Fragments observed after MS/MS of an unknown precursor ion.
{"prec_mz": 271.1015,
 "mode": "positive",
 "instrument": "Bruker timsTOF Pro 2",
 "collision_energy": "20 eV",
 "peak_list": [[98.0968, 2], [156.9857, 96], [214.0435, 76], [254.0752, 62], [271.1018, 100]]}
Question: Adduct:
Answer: [M+H]+
Question: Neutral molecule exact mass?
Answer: 270.0935
Question: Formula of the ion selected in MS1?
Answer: C13H17ClFN2O+
Question: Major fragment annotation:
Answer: 254.0752 C13H14ClFNO+, 214.0435 C10H10ClFNO+, 156.9857 C7H3ClFO+
Question: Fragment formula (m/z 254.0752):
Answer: C13H14ClFNO+
Question: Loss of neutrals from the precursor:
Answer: H3N (ammonia) to 254.0752
Question: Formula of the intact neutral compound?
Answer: C13H16ClFN2O
Question: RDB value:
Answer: 6
Question: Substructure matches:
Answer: amide; secondary amine; benzene ring; piperazine; aryl fluoride; aryl chloride
Question: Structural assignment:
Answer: CC1CN(C(=O)c2c(F)cccc2Cl)CC(C)N1
